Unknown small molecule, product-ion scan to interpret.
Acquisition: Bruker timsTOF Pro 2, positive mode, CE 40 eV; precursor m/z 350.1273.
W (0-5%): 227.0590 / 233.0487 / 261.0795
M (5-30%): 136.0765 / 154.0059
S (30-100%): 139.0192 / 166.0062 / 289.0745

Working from [M+H]+: M = 350.1273 - 1.0073 = 349.1200 Da.
Mass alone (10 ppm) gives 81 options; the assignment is C17H20ClN3O3, error +2.0 ppm, RDBE 9.
Proposed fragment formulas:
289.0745 C15H14ClN2O2+, loss of C2H7NO
227.0590 C10H12ClN2O2+, loss of C7H9NO
166.0062 C8H5ClNO+, loss of C9H16N2O2
154.0059 C7H5ClNO+, loss of C10H16N2O2
136.0765 C8H10NO+, loss of C9H11ClN2O2
Pieces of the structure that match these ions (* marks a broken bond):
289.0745 *C(=O)c1ccc(NCc2noc3c2CCCC3)cc1Cl
227.0590 *CNc1ccc(C(=O)NCCO)c(Cl)c1
136.0765 *Cc1noc2c1CCCC2
Taken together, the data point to 2-chloro-N-(2-hydroxyethyl)-4-{[(4,5,6,7-tetrahydro-1,2-benzoxazol-3-yl)methyl]amino}benzamide (C17H20ClN3O3; O=C(NCCO)c1ccc(NCc2noc3c2CCCC3)cc1Cl).
Isomeric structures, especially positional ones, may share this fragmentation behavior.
